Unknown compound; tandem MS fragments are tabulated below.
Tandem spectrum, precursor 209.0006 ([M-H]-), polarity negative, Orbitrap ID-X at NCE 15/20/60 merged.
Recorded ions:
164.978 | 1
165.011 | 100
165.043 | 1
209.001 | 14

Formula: C10H7ClO3
Smiles: O=C(O)C1=Cc2cc(Cl)ccc2OC1
